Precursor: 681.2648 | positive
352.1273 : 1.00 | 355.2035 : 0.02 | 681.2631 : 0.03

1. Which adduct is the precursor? [2M+Na]+
2. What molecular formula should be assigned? C17H19N3O4
3. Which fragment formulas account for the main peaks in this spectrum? 352.1273 C17H19N3NaO4+
4. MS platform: Bruker timsTOF Pro 2
5. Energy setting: 20 eV
6. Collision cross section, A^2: 241.0
